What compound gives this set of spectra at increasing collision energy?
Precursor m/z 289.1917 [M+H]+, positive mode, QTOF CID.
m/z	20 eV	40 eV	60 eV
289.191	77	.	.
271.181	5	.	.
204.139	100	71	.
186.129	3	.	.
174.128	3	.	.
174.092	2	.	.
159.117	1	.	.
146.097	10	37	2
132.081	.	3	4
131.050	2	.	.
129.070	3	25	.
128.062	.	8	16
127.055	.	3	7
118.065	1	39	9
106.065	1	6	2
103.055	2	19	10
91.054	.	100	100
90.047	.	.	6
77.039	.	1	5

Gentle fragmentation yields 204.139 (C13H18NO+) as the main ion, while stronger fragmentation makes 91.054 (C7H7+) the main ion.
{"formula": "C17H24N2O2", "smiles": "CC(C)C1(O)CN(C(C(=O)NC2CC2)c2ccccc2)C1"}
